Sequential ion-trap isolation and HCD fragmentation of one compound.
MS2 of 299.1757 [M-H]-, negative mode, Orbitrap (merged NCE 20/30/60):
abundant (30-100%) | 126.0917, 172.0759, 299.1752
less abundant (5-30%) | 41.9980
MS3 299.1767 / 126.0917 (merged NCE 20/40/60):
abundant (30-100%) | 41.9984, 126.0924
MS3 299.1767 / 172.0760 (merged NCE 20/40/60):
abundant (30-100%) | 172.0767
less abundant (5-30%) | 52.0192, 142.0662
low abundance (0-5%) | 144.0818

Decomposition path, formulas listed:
C18H23N2O2-, minus C11H11NO gives C7H12NO-
C18H23N2O2-, minus C7H13NO gives C11H10NO-
Formula: C18H24N2O2
Proposed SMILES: Cc1ccc(N2CC(NC(=O)C3CCCCC3)CC2=O)cc1
